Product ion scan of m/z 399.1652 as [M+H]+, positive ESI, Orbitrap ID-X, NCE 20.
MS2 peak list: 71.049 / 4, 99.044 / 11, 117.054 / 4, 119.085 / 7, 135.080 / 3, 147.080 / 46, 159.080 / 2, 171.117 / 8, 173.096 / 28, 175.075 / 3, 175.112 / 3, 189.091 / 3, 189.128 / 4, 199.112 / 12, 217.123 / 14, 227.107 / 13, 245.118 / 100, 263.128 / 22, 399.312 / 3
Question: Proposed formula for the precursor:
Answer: C19H27O9+
Question: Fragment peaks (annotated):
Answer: 263.128 C15H19O4+, 245.118 C15H17O3+, 227.107 C15H15O2+, 217.123 C14H17O2+, 199.112 C14H15O+, 173.096 C12H13O+, 147.080 C10H11O+, 99.044 C5H7O2+
Question: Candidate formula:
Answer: C19H26O9
Question: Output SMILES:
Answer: C=C(COC(=O)C(O)C(O)CO)C12OC1C1(C)C(=CC2=O)C(O)C(O)CC1C
